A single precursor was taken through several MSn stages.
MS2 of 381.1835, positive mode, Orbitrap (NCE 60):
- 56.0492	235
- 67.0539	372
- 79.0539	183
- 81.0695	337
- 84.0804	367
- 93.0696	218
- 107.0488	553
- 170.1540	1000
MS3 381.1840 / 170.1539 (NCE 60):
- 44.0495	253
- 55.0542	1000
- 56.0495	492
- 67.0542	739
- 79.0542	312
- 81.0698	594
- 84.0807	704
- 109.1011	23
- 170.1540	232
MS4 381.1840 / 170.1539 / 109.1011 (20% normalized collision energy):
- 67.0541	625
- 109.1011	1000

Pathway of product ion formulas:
C19H29N2O4S+, minus C9H9NO3S gives C10H20NO+, minus C2H7NO gives C8H13+
Adduct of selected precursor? [M+H]+
Write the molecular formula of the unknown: C19H28N2O4S
Canonical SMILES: CS(=O)(=O)c1ccc(CNC(=O)N2CCC(C3CCOCC3)CC2)cc1
